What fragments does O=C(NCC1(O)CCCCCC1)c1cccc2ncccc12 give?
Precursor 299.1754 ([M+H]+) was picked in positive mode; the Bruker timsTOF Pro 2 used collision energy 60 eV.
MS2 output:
mz,intensity
77.0391,27
102.0466,77
103.0538,58
128.0499,116
129.0576,999
155.0607,54
158.0603,148
167.0603,23
173.0711,77
184.0630,36
